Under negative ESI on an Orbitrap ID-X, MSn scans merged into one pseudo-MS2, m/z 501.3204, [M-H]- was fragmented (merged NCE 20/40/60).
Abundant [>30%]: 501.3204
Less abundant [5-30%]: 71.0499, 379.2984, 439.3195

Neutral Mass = 502.3294
Candidate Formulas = C26H48ClFN4S (+0.9 ppm), C24H47N4O5P (-1.5 ppm), C26H50N2O3S2 (+2.8 ppm), C30H46O6 (-3.5 ppm), C21H43ClN10O2 (+3.5 ppm); 52 CHNOPSFCl formulas within 5 ppm
Formula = C30H46O6
Class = Lipids and lipid-like molecules > Prenol lipids > Triterpenoids
Smiles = CC1CCC2(C(=O)O)CCC3(C)C(=CCC4C5(C)CCC(O)C(C)(C(=O)O)C5CCC43C)C2C1(C)O
Name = Ilexgenin A
